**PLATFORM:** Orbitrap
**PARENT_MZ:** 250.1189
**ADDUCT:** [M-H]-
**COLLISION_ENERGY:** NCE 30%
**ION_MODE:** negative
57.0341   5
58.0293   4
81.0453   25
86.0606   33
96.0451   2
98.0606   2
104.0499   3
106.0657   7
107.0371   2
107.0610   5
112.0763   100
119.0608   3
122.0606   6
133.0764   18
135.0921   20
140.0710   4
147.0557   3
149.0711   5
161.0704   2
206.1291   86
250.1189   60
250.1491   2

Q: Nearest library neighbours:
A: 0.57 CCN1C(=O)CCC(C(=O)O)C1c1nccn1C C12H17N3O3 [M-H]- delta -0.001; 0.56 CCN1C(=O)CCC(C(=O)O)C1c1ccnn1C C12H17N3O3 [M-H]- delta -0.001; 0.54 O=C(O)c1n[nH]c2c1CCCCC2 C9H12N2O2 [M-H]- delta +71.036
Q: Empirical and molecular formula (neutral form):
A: C12H17N3O3
Q: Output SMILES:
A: CCN1C(=O)CCC(C(=O)O)C1c1cnn(C)c1
